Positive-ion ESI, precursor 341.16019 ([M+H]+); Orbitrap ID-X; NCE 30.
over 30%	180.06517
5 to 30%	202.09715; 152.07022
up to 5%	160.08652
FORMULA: C18H20N4O3
GROUPS: amide, methoxy, benzene ring, pyridine, imidazole
SMILES: COc1cn(CC(=O)NCc2nc3ccccc3n2C)c(C)cc1=O
